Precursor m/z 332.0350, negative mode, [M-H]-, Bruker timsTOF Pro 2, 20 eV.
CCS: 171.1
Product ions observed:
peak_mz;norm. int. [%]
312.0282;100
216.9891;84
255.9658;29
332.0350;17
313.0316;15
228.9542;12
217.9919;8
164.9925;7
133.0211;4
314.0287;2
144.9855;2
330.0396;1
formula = C12H13F2N3O2S2
smiles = CC(C)(C)c1nnc(NS(=O)(=O)c2c(F)cccc2F)s1
